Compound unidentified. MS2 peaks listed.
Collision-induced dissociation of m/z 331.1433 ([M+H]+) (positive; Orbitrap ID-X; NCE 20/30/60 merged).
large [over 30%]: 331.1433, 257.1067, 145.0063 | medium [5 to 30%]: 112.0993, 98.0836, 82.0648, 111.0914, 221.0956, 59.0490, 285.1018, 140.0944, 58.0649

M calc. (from [M+H]+): 331.1433 - 1.0073 = 330.1360 Da
Mass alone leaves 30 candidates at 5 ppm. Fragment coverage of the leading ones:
C13H22N4O4S -0.5 ppm, 100%
C11H24FN2O6P +1.3 ppm, 96%
C21H18N2O2 -2.4 ppm, 83%
m/z 221.0956 -> C8H17N2O3S+ (from C13H22N4O4S); no match within C11H24FN2O6P.
Chosen: C13H22N4O4S. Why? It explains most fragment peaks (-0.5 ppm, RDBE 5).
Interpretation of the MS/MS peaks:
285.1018 C11H17N4O3S+, loss of ethanol (C2H6O)
257.1067 C10H17N4O2S+, loss of C3H6O2
221.0956 C8H17N2O3S+, loss of C5H6N2O
145.0063 C4H5N2O2S+, loss of C9H18N2O2
112.0993 C6H12N2+, loss of C7H11N2O4S
111.0914 C6H11N2+, loss of C7H12N2O4S
98.0836 C5H10N2+, loss of C8H13N2O4S
82.0648 C5H8N+, loss of C8H15N3O4S
59.0490 C3H7O+, loss of C10H16N4O3S
Suggested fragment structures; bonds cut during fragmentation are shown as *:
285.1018 *CC(=O)N1CCCN(S(=O)(=O)c2cnn(C)c2)CC1
145.0063 *S(=O)(=O)c1cnn(C)c1
98.0836 *N1CCCN(*)CC1
59.0490 *COCC
The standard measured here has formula C13H22N4O4S and structure C1CN(S(=O)(=O)c2cnn(C)c2)CCCN1C(=O)COCC.
